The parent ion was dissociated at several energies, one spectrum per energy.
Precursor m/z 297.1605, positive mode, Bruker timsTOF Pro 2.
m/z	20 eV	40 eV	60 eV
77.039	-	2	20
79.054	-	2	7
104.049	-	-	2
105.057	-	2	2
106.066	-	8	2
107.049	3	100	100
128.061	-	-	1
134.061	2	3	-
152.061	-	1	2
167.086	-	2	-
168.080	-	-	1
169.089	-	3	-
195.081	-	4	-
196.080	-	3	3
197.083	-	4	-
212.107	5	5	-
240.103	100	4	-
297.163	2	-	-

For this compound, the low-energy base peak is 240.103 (C15H14NO2+) and the high-energy base peak is 107.049 (C7H7O+).
adduct: [M+H]+
formula: C18H20N2O2
smiles: Cc1ccc(C(=O)NC2CC2)cc1NCc1ccc(O)cc1
